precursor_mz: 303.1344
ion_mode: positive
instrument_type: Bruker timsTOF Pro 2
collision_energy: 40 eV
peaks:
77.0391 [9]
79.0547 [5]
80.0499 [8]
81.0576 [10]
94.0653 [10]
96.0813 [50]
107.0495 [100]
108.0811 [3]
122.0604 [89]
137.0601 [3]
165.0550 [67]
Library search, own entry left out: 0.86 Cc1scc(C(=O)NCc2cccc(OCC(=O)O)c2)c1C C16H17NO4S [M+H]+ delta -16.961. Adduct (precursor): [M+H]+. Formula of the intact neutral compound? C16H18N2O4. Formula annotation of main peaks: 165.0550 C9H9O3+; 122.0604 C7H8NO+; 107.0495 C7H7O+. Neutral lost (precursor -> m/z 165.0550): C7H10N2O. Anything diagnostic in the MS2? 77.0391 = phenyl. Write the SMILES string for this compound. Cc1ccc(C(=O)NCc2cccc(OCC(=O)O)c2)n1C. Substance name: 2-(3-{[(1,5-dimethyl-1H-pyrrol-2-yl)formamido]methyl}phenoxy)acetic acid.
